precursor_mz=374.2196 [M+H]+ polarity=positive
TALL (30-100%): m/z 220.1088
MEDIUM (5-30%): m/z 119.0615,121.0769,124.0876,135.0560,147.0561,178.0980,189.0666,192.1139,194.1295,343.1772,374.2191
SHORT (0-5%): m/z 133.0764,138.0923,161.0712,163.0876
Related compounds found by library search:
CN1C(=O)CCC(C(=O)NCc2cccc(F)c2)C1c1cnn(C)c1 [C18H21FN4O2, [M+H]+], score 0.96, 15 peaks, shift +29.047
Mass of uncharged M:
373.2114
Q: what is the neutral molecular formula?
C19H27N5O3
Candidate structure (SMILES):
Cc1noc(C)c1CC(C)NC(=O)C1CCC(=O)N(C)C1c1cnn(C)c1
Which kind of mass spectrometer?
Bruker timsTOF Pro 2
CE:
stepped 20/40/60 eV
CCS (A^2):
184.9
